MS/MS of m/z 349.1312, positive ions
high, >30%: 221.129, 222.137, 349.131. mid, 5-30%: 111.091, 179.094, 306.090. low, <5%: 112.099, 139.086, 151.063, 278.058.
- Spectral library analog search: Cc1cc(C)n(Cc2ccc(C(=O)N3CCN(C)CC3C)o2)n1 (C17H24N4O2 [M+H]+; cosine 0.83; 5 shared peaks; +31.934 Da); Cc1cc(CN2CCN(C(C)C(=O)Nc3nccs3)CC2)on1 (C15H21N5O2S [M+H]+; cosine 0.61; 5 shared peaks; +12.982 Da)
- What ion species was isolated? [M+H]+
- So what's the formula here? C18H21ClN2O3
- What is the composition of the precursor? C18H22ClN2O3+
- Annotated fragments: 222.137 C12H18N2O2+, 221.129 C12H17N2O2+, 111.091 C6H11N2+
- If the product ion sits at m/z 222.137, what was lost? C6H4ClO
- Structure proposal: CCN1CCN(C(=O)c2ccc(COc3cccc(Cl)c3)o2)CC1
- Instrument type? Orbitrap ID-X
- Which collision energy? 20% (normalized)
